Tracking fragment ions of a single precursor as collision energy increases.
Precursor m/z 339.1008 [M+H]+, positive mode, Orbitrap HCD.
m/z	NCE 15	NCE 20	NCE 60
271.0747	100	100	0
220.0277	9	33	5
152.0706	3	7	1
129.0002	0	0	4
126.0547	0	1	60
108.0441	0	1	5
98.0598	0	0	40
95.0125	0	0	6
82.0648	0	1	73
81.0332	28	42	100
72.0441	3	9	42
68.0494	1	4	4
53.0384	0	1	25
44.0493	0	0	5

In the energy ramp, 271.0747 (C11H15N2O4S+) starts as the base peak and 81.0332 (C5H5O+) ends as it.
Formula: C15H18N2O5S
Smiles: CN(C)C(=O)c1ccc(S(=O)(=O)N(Cc2ccco2)C2CC2)o1
